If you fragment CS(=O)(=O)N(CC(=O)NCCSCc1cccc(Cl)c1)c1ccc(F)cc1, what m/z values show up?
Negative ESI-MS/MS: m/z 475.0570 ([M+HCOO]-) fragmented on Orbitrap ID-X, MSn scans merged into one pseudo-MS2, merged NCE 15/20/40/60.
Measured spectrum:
INTENSE (30-100%) at m/z 63.9619	78.9853	156.9876.
MODERATE (5-30%) at m/z 110.0408	136.0563	167.0618	193.0773	271.0542	351.0718	429.0492.
FAINT (0-5%) at m/z 44.9976	134.0407.
